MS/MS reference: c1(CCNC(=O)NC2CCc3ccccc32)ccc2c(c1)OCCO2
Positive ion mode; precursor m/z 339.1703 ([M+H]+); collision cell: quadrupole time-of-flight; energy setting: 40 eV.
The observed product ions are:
**large, over 30%** 117.070 [C9H9+]; 163.076 [C10H11O2+]
**medium, 5 to 30%** 91.054 [C7H7+]; 115.054 [C9H7+]; 119.050 [C8H7O+]
**small, up to 5%** 107.049 [C7H7O+]; 206.082 [C11H12NO3+]
